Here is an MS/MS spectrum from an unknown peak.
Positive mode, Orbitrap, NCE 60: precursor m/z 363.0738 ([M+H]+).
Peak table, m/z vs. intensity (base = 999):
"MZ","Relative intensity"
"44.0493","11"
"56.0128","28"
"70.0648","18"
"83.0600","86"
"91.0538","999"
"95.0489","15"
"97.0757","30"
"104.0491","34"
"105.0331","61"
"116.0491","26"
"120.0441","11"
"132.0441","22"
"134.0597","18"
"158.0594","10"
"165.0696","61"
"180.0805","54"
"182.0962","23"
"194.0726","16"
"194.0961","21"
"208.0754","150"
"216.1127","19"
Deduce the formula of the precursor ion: C16H16N2O6P+. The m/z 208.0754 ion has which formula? C14H10NO+. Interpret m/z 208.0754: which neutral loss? C2H6NO5P. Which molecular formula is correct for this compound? C16H15N2O6P. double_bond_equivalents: 11. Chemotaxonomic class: Benzenoids > Benzene and substituted derivatives > Diphenylmethanes. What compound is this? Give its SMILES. O=C1NC(c2ccccc2)(c2ccccc2)C(=O)N1COP(=O)(O)O. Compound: Fosphenytoin.
